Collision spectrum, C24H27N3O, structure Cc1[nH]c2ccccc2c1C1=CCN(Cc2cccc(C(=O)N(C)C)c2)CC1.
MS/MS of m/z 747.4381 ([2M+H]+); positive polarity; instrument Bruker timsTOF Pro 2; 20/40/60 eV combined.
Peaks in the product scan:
191.1192	100
374.2215	34
162.0920	20
184.1120	12
119.0500	6
Collision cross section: 274.6
